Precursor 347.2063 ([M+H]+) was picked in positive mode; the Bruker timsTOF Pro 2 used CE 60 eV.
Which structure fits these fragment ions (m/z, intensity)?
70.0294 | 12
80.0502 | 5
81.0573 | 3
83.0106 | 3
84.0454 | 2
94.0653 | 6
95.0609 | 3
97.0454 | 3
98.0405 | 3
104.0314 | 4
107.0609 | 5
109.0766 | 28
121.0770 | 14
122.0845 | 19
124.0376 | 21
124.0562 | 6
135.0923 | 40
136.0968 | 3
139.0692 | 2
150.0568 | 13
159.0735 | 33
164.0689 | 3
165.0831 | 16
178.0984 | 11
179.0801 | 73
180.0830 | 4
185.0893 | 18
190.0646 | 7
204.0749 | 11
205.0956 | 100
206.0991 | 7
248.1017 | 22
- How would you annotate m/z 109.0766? C6H9N2+
- From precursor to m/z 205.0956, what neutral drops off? C7H14N2O
- Which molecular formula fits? C16H25F3N4O
- Compute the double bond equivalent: 5
- Functional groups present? urea; pyrazole; trifluoromethyl
- Substance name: 3-cyclopropyl-1-{1-[3,5-dimethyl-1-(2,2,2-trifluoroethyl)-1H-pyrazol-4-yl]ethyl}-3-(propan-2-yl)urea
- What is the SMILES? Cc1nn(CC(F)(F)F)c(C)c1C(C)NC(=O)N(C(C)C)C1CC1
